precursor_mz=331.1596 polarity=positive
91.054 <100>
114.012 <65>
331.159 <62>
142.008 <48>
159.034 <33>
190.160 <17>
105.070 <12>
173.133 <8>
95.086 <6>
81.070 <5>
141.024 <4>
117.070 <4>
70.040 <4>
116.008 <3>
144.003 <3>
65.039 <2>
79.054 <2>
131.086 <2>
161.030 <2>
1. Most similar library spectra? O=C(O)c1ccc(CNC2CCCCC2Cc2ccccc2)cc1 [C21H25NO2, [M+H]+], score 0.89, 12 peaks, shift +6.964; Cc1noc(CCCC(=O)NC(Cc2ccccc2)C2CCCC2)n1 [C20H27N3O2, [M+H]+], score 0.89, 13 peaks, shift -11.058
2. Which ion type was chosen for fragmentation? [M+H]+
3. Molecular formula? C17H22N4OS
4. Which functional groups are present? amide; thioether; benzene ring
5. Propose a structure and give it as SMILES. O=C(CSc1nnc[nH]1)NC1CCCCC1Cc1ccccc1
6. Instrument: Bruker timsTOF Pro 2
7. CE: 20/40/60 eV combined
8. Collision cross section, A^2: 179.0
